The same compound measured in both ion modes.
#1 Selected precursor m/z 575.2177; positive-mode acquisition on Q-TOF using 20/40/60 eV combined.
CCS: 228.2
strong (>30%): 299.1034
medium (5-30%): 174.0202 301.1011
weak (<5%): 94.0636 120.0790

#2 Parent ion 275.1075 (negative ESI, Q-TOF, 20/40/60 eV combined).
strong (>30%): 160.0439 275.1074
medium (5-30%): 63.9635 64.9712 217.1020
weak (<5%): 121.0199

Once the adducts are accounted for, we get 276.1142 from 575.2177 as [2M+Na]+; 276.1148 from 275.1075 as [M-H]-.
Q: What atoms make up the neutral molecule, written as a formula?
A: C11H20N2O4S
Q: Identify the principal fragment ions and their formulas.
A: from the [2M+Na]+ precursor, 299.1034 C11H20N2NaO4S+; 174.0202 C4H9NNaO3S+; 94.0636 C4H9NNa+
Q: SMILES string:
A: CC(C)N(CC(=O)O)S(=O)(=O)N1CC2CCC1C2
Q: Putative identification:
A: 2-({2-azabicyclo[2.2.1]heptane-2-sulfonyl}(propan-2-yl)amino)acetic acid
